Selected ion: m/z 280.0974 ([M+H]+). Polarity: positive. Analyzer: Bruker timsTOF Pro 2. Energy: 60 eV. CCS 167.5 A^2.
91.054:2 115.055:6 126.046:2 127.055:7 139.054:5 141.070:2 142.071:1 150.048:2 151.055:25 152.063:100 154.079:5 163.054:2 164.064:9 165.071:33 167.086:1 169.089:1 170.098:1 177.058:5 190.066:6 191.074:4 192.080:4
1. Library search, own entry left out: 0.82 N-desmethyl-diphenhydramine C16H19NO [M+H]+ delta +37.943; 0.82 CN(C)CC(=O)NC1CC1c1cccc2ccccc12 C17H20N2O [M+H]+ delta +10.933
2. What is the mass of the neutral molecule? 279.0895
3. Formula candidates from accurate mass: C11H19Cl2N3O (-1.4 ppm), C17H13NO3 (+2.1 ppm), C12H22ClNS2 (+6.8 ppm); 30 CHNOPSFCl formulas within 10 ppm
4. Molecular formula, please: C17H13NO3
5. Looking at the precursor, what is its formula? C17H14NO3+
6. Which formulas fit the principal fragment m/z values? 192.080 C14H10N+, 191.074 C14H9N+, 190.066 C14H8N+, 154.079 C12H10+, 152.063 C12H8+, 151.055 C12H7+
7. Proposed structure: Cc1onc(-c2ccc(-c3ccccc3)cc2)c1C(=O)O
